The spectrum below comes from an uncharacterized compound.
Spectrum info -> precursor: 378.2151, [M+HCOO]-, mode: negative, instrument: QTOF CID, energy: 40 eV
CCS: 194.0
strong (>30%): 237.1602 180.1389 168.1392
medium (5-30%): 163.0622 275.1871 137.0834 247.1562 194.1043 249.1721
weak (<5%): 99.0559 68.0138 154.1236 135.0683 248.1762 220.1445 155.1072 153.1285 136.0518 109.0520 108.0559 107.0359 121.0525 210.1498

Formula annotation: C17H27N5O2. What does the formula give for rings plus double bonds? 7. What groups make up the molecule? amide. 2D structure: CNC(=O)C1Cn2c(C)nnc2CN1C(=O)C1CC(C(C)(C)C)C1.
